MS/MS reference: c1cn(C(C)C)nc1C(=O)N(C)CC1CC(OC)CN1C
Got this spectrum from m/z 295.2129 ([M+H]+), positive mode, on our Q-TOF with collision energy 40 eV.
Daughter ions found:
+++, above 30% of base peak: 128.108 [C7H14NO+]	96.081 [C6H10N+] | ++, 5-30%: 137.071 [C7H9N2O+]	95.024 [C4H3N2O+]	94.065 [C6H8N+]	85.065 [C5H9O+]	82.065 [C5H8N+]	81.057 [C5H7N+] | +, below 5%: 114.092 [C6H12NO+]	113.084	100.076 [C5H10NO+]	84.081 [C5H10N+]	80.049 [C5H6N+]	79.054 [C6H7+]	68.050 [C4H6N+]
Ion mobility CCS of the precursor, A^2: 169.8
